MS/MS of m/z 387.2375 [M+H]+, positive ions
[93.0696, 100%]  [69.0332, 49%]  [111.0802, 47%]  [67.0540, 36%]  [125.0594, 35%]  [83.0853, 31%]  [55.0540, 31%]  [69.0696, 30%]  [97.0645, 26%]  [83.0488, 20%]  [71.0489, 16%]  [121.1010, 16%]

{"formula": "C20H34O7", "fragments": "125.0594 C7H9O2+, 111.0802 C7H11O+, 93.0696 C7H9+, 69.0332 C4H5O+, 67.0540 C5H7+", "class": "Carboxylic acids and derivatives / Dicarboxylic acids and derivatives", "smiles": "CC(O)CC1CCC(C(C)C(=O)OC(C)CC2CCC(C(C)C(=O)O)O2)O1", "instrument": "Orbitrap ID-X", "collision_energy": "NCE 60"}
